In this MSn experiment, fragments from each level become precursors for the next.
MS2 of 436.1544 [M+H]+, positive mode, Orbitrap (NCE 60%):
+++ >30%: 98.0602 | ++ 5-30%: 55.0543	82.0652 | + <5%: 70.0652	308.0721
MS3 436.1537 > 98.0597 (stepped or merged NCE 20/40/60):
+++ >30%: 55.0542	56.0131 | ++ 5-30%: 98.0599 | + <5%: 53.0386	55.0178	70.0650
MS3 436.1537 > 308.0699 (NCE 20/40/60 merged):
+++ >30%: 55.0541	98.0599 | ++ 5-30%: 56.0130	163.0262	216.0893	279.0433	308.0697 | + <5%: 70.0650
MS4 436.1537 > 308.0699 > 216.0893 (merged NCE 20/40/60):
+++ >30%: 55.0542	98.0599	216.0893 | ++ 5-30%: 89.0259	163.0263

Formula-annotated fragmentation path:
C20H26N3O6S+ -(C15H18N2O5S)-> C5H8NO+
C20H26N3O6S+ -(C7H12O2)-> C13H14N3O4S+ -(CH2NO2S)-> C12H12N2O2+
1. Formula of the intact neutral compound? C20H25N3O6S
2. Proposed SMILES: CCOC(=O)C1CCN(S(=O)(=O)c2ccc3onc(C(=O)N4CCCC4)c3c2)CC1
3. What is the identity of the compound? ETHYL 1-{[3-(PYRROLIDINE-1-CARBONYL)-1,2-BENZOXAZOL-5-YL]SULFONYL}PIPERIDINE-4-CARBOXYLATE
